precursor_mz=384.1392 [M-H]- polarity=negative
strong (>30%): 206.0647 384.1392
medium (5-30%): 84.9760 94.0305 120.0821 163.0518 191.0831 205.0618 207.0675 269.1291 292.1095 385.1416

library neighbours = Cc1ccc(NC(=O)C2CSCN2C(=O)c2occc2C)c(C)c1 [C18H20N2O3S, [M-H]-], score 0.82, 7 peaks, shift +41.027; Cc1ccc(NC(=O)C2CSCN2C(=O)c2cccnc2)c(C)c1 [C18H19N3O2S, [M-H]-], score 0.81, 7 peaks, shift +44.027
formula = C20H23N3O3S
precursor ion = C20H22N3O3S-
fragments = 292.1095 C17H14N3O2-, 206.0647 C11H12NOS-, 120.0821 C8H10N-, 94.0305 C5H4NO-, 84.9760 C3HOS-
name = N-(3,4-dimethylphenyl)-3-(2-ethoxypyridine-3-carbonyl)-1,3-thiazolidine-4-carboxamide
smiles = CCOc1ncccc1C(=O)N1CSCC1C(=O)Nc1ccc(C)c(C)c1
instrument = Bruker timsTOF Pro 2
collision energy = 20/40/60 eV combined
ccs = 195.6
